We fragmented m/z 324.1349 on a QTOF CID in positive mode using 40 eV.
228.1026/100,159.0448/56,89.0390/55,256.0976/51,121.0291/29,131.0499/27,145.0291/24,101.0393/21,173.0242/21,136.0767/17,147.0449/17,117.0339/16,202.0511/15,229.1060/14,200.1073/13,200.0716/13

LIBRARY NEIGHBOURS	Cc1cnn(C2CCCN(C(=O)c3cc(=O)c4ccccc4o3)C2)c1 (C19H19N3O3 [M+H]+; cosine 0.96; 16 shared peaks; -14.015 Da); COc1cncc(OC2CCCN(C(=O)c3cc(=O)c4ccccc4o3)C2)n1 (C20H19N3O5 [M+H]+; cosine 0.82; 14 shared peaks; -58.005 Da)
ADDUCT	[M+H]+
FORMULA	C18H17N3O3
FRAGMENTS	256.0976 C15H14NO3+, 228.1026 C14H14NO2+, 131.0499 C9H7O+
RDBE	12
SMILES	c12ccccc1c(=O)cc(C(=O)N1CCCC(n3cccn3)C1)o2
NAME	2-[3-(1H-pyrazol-1-yl)piperidine-1-carbonyl]-4H-chromen-4-one
